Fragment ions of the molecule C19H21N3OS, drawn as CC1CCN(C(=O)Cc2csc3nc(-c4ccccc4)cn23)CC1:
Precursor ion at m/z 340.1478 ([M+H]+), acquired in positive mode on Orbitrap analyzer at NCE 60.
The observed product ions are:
strong (>30%): 241.0430 [C13H9N2OS+]
medium (5-30%): 117.0569 136.1119 169.0759 175.0324 213.0481 [C12H9N2S+] 214.0560 [C12H10N2S+]
weak (<5%): 55.0540 [C4H7+] 100.1118 [C6H14N+] 165.1144 186.0370 215.0634 [C12H11N2S+]
